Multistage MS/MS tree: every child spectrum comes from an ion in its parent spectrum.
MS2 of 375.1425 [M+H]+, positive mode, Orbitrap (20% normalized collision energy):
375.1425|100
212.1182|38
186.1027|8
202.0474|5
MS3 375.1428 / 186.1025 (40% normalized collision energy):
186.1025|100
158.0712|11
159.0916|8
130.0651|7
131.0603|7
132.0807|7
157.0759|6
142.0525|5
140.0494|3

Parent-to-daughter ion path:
C19H18F3N4O+, minus C8H6F3NO gives C11H12N3+
Question: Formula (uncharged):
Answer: C19H17F3N4O
Question: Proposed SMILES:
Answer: N#Cc1cc2c(nc1N1CC(Oc3ccnc(C(F)(F)F)c3)C1)CCCC2
